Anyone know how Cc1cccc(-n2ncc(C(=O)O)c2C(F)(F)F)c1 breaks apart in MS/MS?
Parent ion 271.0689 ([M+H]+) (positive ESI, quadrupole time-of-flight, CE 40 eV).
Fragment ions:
[(207.0736 10%) (187.0674 17%) (163.0123 24%) (157.0759 10%) (155.0611 10%) (141.0098 14%) (130.0659 11%) (91.0548 100%)]
